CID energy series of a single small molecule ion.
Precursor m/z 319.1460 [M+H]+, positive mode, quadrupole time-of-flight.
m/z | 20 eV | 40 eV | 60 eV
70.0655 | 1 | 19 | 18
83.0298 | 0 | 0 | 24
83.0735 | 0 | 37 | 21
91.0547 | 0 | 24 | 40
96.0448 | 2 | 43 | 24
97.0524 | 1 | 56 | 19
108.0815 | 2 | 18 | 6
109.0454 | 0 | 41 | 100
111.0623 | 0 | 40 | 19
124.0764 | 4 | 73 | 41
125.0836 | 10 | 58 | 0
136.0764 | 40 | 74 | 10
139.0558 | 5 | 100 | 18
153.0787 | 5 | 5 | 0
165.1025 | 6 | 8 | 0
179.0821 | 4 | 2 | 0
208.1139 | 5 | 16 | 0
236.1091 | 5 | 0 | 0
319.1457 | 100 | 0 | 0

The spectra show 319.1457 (C17H20FN2O3+) as the strongest signal at low energy, with 109.0454 (C7H6F+) taking its place at high energy.
- Note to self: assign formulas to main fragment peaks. 208.1139 C12H15FNO+; 139.0558 C8H8FO+; 125.0836 C7H11NO+; 111.0623 C7H8F+; 109.0454 C7H6F+; 97.0524 C5H7NO+; 96.0448 C5H6NO+; 91.0547 C7H7+
- Based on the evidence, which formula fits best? C17H19FN2O3
- Putative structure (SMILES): Cc1ccc(F)c(OCC(=O)N2CCCC2c2cc(C)no2)c1
